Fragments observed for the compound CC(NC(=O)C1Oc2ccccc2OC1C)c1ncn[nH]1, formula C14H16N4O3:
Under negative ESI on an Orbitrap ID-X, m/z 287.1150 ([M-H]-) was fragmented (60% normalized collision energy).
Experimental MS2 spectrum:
peak_mz: 41.9981,68.0249,92.0502,94.0406,108.0212,108.0450,109.0290,109.0518,111.0672,117.0455,149.0601
relative abundance: 124,103,55,508,999,128,274,48,448,54,121
